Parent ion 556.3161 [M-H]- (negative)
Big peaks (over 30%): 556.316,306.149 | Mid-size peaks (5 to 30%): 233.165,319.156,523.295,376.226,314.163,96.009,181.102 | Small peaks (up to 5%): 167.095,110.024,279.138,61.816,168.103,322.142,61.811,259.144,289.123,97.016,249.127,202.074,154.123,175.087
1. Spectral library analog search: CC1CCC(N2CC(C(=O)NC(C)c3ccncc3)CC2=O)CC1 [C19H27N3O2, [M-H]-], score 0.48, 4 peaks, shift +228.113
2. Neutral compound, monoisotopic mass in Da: 557.3254
3. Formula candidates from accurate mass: C24H46F3N5O4S (+2.0 ppm), C34H43N3O4 (-3.6 ppm), C27H48F4NO4P (-4.2 ppm), C32H48ClN3OS (+4.9 ppm); 90 CHNOPSFCl formulas within 5 ppm
4. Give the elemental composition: C34H43N3O4
5. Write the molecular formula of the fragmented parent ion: C34H42N3O4-
6. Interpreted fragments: 523.295 C34H39N2O3-; 306.149 C20H20NO2-; 233.165 C14H21N2O-
7. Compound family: Amino acids, peptides, and analogues
8. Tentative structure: Cc1cc(CCCC(CC(=O)NO)C(=O)NC(C(=O)NC(C)c2ccccc2)C(C)(C)C)ccc1-c1ccccc1
9. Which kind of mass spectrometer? Orbitrap ID-X
10. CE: stepped or merged NCE 20/45/60
